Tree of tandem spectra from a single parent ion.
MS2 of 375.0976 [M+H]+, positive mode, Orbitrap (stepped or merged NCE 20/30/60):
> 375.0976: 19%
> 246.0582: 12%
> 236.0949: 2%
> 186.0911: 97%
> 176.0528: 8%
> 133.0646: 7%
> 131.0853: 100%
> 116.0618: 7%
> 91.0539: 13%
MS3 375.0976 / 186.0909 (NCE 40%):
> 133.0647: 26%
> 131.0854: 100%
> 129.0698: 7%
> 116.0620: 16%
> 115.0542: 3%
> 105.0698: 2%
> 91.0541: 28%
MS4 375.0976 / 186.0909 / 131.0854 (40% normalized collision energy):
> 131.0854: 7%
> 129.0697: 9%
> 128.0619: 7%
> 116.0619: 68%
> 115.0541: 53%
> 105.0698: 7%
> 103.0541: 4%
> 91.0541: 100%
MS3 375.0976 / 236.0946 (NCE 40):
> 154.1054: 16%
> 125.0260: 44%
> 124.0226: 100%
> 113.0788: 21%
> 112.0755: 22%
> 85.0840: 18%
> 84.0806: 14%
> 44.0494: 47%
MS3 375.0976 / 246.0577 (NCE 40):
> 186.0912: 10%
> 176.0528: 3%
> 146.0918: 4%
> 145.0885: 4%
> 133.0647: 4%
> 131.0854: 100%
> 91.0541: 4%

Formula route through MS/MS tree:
C19H17F2N2O2S+, minus C6H5F2N gives C13H12NO2S+
Chemical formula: C19H16F2N2O2S. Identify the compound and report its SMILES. Cc1ccc(-c2cnc(SCC(=O)Nc3cc(F)ccc3F)o2)cc1C.
